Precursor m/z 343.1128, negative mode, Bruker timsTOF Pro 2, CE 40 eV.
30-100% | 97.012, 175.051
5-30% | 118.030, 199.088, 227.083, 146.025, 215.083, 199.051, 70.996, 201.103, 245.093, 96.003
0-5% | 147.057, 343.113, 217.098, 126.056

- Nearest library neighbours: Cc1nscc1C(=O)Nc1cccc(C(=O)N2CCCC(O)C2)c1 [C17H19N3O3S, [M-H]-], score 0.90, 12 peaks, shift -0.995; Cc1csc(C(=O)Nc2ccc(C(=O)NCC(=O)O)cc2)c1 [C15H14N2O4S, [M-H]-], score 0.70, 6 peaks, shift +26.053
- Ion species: [M-H]-
- Formula: C18H20N2O3S
- Assign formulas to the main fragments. 227.083 C13H11N2O2-, 199.088 C12H11N2O-, 175.051 C9H7N2O2-, 118.030 C7H4NO-, 97.012 C5H5S-
- Compound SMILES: Cc1ccsc1C(=O)Nc1cccc(C(=O)N2CCCC(O)C2)c1
